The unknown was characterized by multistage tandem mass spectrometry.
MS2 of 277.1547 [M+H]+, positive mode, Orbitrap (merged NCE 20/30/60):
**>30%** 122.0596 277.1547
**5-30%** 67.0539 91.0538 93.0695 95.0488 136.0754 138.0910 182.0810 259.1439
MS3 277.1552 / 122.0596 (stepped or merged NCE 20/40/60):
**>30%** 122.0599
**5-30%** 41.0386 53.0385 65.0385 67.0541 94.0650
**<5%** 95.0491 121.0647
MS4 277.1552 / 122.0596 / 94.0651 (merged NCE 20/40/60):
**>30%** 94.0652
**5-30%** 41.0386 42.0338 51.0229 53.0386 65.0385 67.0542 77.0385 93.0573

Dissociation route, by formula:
C15H21N2O3+, minus C8H13NO2 gives C7H8NO+, minus CO gives C6H8N+
FORMULA: C15H20N2O3
SMILES: C1CC2(CCN1C(=O)c1cc(C)[nH]c1C)CC2C(=O)O
